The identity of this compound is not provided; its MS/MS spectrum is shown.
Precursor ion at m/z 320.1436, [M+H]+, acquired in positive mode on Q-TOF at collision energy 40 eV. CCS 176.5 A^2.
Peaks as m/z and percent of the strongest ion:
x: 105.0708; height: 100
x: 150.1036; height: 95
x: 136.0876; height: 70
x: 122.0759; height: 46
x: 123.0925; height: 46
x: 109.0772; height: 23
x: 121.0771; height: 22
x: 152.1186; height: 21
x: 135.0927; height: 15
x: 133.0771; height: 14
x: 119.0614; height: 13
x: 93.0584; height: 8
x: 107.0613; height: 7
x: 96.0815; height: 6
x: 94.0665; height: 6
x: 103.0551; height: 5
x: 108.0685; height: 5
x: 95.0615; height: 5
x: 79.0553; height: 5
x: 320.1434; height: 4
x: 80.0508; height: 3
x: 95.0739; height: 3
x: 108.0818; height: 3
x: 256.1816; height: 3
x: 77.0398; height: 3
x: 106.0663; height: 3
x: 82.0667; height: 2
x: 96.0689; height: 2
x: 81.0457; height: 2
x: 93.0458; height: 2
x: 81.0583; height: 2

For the [M+H]+ case the neutral comes to 320.1436 - 1.0073 = 319.1363 Da.
formula_candidates=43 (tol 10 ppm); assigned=C16H21N3O2S; error=+2.7 ppm; rdbe=8
Annotated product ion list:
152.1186 C8H14N3+, loss of C8H8O2S
150.1036 C8H12N3+, loss of C8H10O2S
136.0876 C7H10N3+, loss of C9H12O2S
135.0927 C8H11N2+, loss of C8H11NO2S
133.0771 C8H9N2+, loss of C8H13NO2S
123.0925 C7H11N2+, loss of C9H11NO2S
121.0771 C7H9N2+, loss of C9H13NO2S
109.0772 C6H9N2+, loss of C10H13NO2S
105.0708 C8H9+, loss of C8H13N3O2S
Which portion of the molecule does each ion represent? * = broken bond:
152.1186 *N1CCCc2c(cnn2C)C1
150.1036 *N1CCCc2c(cnn2C)C1
136.0876 *N1CCCc2c(cnn2*)C1
135.0927 *CCCc1c(C*)cnn1C
Verdict: 1-methyl-5-[(4-methylphenyl)methanesulfonyl]-1H,4H,5H,6H,7H,8H-pyrazolo[4,3-c]azepine, formula C16H21N3O2S, SMILES Cc1ccc(CS(=O)(=O)N2CCCc3c(cnn3C)C2)cc1.
